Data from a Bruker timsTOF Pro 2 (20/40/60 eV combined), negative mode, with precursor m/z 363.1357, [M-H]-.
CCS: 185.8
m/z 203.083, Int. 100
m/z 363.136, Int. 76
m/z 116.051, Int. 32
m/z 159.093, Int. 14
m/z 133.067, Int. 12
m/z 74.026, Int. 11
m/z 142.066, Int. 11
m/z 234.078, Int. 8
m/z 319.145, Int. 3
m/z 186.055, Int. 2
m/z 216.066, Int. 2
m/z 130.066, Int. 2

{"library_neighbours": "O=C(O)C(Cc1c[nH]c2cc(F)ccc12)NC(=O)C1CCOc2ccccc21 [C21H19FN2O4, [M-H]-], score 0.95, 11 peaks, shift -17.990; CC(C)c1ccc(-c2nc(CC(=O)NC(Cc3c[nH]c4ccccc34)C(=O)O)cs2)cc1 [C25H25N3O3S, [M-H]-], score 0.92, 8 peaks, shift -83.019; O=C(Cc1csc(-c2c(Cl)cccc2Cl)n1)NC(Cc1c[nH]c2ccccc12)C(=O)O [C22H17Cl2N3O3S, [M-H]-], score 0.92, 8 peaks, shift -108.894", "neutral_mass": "364.1423", "formula": "C21H20N2O4", "fragments": "203.083 C11H11N2O2-; 159.093 C10H11N2-; 133.067 C9H9O-; 116.051 C8H6N-; 74.026 C2H4NO2-", "diagnostic_ions": "74.026 = glycinate", "name": "2-[(3,4-dihydro-2H-1-benzopyran-4-yl)formamido]-3-(1H-indol-3-yl)propanoic acid", "smiles": "c1ccc2c(c1)OCCC2C(=O)NC(Cc1c[nH]c2ccccc12)C(=O)O"}
